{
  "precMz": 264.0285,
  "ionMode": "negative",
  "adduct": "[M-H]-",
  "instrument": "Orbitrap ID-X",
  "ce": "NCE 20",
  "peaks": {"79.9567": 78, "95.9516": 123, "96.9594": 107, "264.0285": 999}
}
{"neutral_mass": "265.0369", "formula": "C7H11N3O6S", "fragments": "96.9594 HO4S-, 95.9516 O4S-, 79.9567 O3S-", "class": "Carboxylic acids and derivatives / Amino acids, peptides, and analogues", "name": "Avibactam", "smiles": "NC(=O)C1CCC2CN1C(=O)N2OS(=O)(=O)O"}
